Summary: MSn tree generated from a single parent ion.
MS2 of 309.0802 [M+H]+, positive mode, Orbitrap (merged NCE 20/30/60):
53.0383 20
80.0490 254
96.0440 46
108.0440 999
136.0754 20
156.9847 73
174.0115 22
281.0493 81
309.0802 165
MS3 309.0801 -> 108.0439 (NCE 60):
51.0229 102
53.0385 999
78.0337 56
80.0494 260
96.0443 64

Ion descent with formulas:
C15H15ClFN2O2+ -(C9H9ClFNO)-> C6H6NO+
1. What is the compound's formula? C15H14ClFN2O2
2. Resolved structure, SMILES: CCOc1ncccc1CNC(=O)c1cc(F)ccc1Cl
3. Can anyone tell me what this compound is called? 2-CHLORO-N-[(2-ETHOXYPYRIDIN-3-YL)METHYL]-5-FLUOROBENZAMIDE
